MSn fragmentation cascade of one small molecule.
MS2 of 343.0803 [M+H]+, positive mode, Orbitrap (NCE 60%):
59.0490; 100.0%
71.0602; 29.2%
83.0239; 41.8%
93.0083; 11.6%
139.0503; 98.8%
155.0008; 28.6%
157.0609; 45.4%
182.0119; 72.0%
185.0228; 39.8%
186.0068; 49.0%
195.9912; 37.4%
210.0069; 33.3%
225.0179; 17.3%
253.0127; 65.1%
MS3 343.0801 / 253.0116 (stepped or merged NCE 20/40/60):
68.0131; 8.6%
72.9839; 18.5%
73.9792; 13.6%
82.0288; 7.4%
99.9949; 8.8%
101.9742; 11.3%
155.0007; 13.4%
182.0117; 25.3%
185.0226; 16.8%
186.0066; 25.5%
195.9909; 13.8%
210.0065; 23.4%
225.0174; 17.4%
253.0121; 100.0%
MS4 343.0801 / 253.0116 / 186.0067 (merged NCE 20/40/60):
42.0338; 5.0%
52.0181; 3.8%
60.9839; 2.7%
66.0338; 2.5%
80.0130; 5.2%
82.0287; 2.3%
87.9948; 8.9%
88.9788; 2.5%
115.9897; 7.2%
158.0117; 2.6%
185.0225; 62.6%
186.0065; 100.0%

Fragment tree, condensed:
C13H16ClN4O5+, minus C4H10O2 gives C9H6ClN4O3+
Give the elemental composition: C13H15ClN4O5. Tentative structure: n1cc(OCCOC)c(Cl)c(=O)n1-c1nc(OC)cc(OC)n1.
